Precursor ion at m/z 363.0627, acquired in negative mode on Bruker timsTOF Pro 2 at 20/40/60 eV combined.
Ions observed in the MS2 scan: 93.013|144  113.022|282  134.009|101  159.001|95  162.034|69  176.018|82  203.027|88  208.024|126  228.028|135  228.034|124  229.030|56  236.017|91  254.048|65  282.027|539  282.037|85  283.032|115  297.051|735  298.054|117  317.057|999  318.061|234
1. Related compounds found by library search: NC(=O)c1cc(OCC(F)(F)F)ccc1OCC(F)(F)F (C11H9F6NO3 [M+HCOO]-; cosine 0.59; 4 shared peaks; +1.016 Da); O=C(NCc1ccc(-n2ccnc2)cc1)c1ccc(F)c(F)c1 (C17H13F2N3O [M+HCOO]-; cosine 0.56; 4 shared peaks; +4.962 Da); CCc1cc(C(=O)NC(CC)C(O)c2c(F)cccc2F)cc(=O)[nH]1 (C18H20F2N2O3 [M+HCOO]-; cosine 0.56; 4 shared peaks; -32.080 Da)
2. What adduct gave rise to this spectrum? [M+HCOO]-
3. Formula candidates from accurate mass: C16H12F2N2OS (+2.1 ppm), C15H14ClF3O2 (+3.3 ppm), C18H13ClF2O (+6.9 ppm), C13H16F2N2OS2 (-8.5 ppm), C18H11ClN4 (-8.6 ppm); 81 CHNOPSFCl formulas within 10 ppm
4. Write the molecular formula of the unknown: C16H12F2N2OS
5. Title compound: N-[1-(2,3-difluorophenyl)ethyl]-1,3-benzothiazole-6-carboxamide
6. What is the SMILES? CC(NC(=O)c1ccc2ncsc2c1)c1cccc(F)c1F
